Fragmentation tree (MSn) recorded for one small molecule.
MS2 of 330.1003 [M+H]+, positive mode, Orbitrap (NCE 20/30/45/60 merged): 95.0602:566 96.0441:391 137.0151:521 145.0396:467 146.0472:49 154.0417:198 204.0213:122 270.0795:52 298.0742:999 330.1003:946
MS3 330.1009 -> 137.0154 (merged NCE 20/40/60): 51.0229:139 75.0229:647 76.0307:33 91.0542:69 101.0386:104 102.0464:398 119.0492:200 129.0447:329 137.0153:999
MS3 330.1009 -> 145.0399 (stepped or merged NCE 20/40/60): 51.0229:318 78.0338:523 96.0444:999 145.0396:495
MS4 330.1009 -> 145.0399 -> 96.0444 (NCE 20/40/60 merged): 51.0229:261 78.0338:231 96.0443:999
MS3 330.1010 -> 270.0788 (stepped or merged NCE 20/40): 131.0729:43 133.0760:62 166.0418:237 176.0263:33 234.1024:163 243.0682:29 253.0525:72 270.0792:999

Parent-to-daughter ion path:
C17H17ClN3O2+ -(C9H11N3O2)-> C8H6Cl+
C17H17ClN3O2+ -(C9H12ClNO)-> C8H5N2O+
C17H17ClN3O2+ -(C2H4O2)-> C15H13ClN3+
Question: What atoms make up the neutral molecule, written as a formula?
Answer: C17H16ClN3O2
Question: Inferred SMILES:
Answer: COC(CNc1cc(=O)n2ccccc2n1)c1ccccc1Cl
Question: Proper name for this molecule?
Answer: 2-{[2-(2-chlorophenyl)-2-methoxyethyl]amino}-4H-pyrido[1,2-a]pyrimidin-4-one
